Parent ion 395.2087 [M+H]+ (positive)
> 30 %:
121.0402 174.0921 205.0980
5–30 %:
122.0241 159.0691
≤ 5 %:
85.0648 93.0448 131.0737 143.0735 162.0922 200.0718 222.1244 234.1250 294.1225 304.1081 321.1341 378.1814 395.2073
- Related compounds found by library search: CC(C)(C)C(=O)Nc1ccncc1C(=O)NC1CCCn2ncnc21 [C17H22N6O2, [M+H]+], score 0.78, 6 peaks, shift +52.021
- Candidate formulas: C22H26N4O3 (+2.4 ppm), C18H31FO8 (+2.9 ppm), C10H26F4N10S (+3.9 ppm), C17H32F2N4S2 (-5.6 ppm), C16H31FN4O4S (-9.1 ppm); 71 CHNOPSFCl formulas within 10 ppm
- Which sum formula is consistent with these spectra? C22H26N4O3
- formula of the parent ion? C22H27N4O3+
- Fragmentation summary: 321.1341 C18H17N4O2+; 205.0980 C11H13N2O2+; 174.0921 C11H12NO+; 121.0402 C6H5N2O+
- How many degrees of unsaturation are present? 12
- What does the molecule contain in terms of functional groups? amide; methoxy; benzene ring; pyridine; indole
- Proposed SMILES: C(=O)(NCCc1c[nH]c2ccc(OC)cc12)c1ccc(NC(=O)C(C)(C)C)nc1
- Which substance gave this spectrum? 6-(2,2-dimethylpropanamido)-N-[2-(5-methoxy-1H-indol-3-yl)ethyl]pyridine-3-carboxamide
- MS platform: Bruker timsTOF Pro 2
- CE: 40 eV
- CCS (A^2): 196.5
